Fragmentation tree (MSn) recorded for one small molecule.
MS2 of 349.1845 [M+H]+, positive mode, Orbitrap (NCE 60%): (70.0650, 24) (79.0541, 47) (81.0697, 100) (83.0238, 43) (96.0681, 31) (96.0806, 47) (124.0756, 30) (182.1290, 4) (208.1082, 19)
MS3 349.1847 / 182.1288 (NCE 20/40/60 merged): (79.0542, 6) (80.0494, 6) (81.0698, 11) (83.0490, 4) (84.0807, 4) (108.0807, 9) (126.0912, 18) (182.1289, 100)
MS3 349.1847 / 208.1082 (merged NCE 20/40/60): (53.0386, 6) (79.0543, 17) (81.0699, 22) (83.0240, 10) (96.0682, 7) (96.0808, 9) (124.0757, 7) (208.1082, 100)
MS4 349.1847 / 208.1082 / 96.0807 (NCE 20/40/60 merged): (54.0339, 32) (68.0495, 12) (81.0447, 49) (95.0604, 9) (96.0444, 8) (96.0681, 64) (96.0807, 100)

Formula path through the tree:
C15H24F3N4O2+, minus C6H8F3NO gives C9H16N3O+
C15H24F3N4O2+, minus C5H10F3N gives C10H14N3O2+, minus C4H4N2O2 gives C6H10N+
What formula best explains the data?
C15H23F3N4O2
Annotated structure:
N(C(=O)N1CCCC(Cc2nc(C)no2)C1)C(C(C)C)C(F)(F)F
